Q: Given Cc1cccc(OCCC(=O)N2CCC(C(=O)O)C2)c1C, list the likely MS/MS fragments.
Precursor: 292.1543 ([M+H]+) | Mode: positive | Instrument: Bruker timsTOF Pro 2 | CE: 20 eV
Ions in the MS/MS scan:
+++ [> 30 %]	116.0708,170.0815,292.1548
++ [5–30 %]	98.0601,142.0502,177.0915
+ [≤ 5 %]	135.0805
Collision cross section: 172.6
